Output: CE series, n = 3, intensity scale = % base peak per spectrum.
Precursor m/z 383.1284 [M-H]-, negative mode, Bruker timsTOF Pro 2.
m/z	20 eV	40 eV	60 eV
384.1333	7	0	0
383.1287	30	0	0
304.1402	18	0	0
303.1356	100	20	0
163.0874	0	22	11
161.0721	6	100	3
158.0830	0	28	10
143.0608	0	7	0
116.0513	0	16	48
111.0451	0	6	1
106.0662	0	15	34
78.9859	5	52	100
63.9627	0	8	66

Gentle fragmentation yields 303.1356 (C16H19N2O4-) as the main ion, while stronger fragmentation makes 78.9859 (CH3O2S-) the main ion.
Question: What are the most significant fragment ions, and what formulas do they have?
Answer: 303.1356 C16H19N2O4-; 163.0874 C9H11N2O-; 161.0721 C9H9N2O-; 158.0830 C7H12NO3-; 116.0513 C8H6N-; 106.0662 C7H8N-; 78.9859 CH3O2S-; 63.9627 O2S-
Question: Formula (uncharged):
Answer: C17H24N2O6S
Question: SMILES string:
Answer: Cc1ccccc1N(CC(=O)NC1(CC(=O)O)CCOCC1)S(C)(=O)=O
